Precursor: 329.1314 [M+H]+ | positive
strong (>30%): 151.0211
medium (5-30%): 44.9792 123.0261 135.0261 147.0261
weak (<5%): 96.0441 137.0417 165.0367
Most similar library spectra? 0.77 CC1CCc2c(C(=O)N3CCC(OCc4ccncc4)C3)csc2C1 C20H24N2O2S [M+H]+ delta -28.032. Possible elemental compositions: C18H20N2O2S (-1.3 ppm), C12H23Cl2FN4O (+2.5 ppm), C11H23ClFN4O2P (+3.1 ppm), C13H23F3N2S2 (-4.1 ppm); 28 CHNOPSFCl formulas within 5 ppm. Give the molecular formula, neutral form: C18H20N2O2S. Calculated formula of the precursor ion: C18H21N2O2S+. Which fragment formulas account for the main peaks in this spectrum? 151.0211 C8H7OS+; 123.0261 C7H7S+; 44.9792 CHS+. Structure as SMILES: CSc1ccccc1C(=O)N1CCCC(Oc2ccncc2)C1. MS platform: Orbitrap ID-X. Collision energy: NCE 60%.
